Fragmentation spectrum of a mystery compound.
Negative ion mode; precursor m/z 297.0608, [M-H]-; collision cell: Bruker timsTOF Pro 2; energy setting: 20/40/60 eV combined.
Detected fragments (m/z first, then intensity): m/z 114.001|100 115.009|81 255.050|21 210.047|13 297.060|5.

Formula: C10H14N6OS2
Smiles: s1cc(CSc2nnc(N)[nH]2)nc1N(CC)C(C)=O
